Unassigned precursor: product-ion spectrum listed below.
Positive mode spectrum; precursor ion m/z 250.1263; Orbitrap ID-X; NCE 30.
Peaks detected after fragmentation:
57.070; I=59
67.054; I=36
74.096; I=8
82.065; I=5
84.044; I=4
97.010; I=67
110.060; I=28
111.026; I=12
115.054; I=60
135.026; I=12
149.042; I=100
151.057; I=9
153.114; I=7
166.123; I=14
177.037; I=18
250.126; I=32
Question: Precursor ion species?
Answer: [M+H]+
Question: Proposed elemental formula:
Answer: C14H19NOS
Question: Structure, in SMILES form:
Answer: CC(C)CNC(=O)C=CC=CCc1cccs1
Question: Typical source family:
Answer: Asteraceae
